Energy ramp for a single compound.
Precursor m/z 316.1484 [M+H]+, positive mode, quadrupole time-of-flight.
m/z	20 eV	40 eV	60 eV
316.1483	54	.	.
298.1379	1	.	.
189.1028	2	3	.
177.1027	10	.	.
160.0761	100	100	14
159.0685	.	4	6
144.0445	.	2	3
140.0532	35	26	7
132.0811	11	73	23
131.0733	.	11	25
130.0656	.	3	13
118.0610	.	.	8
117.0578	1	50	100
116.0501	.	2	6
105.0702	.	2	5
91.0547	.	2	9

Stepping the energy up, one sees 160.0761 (C10H10NO+) lose its lead to 117.0578 (C8H7N+).
Formula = C17H21N3OS
Smiles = CCc1cnc(CCNC(=O)c2ccc(C)nc2C2CC2)s1
